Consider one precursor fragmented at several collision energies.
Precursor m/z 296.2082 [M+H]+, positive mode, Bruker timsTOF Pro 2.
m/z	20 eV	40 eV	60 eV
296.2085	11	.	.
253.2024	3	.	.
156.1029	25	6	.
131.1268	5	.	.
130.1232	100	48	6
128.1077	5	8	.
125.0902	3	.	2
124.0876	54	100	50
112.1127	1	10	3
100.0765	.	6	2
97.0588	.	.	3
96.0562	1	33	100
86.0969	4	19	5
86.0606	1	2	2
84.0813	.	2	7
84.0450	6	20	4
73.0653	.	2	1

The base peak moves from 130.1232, C7H16NO+, at the lowest energy to 96.0562, C4H6N3+, at the highest.
Which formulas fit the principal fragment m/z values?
156.1029 C8H14NO2+, 130.1232 C7H16NO+, 124.0876 C6H10N3+, 112.1127 C7H14N+, 96.0562 C4H6N3+, 86.0969 C5H12N+, 84.0450 C4H6NO+
Which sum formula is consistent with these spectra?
C14H25N5O2
SMILES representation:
c1(CNC(=O)N2CCCOC(CC)C2)nn(CC)nc1C
